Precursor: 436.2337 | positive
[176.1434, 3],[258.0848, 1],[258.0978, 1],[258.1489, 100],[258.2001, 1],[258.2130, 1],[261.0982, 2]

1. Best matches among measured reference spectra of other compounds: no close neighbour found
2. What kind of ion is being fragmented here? [M+H]+
3. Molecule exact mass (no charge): 435.2270
4. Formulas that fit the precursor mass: C20H33F3N3O2P (+0.4 ppm), C24H29N5O3 (-1.4 ppm), C24H32ClF2N3 (+2.6 ppm), C17H35F2NO9 (-3.6 ppm); 46 CHNOPSFCl formulas within 5 ppm
5. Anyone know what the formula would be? C24H29N5O3
6. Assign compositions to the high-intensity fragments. 258.1489 C16H20NO2+, 176.1434 C12H18N+
7. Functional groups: amide, benzene ring, pyridine, piperidine, imidazole
8. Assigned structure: C(=O)(CCC(=O)Nc1ccc2c(n1)n(C)c(=O)n2C)N1CCC(C)(c2ccccc2)CC1
9. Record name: N-{1,3-dimethyl-2-oxo-1H,2H,3H-imidazo[4,5-b]pyridin-5-yl}-4-(4-methyl-4-phenylpiperidin-1-yl)-4-oxobutanamide
10. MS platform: Orbitrap ID-X
11. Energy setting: NCE 20
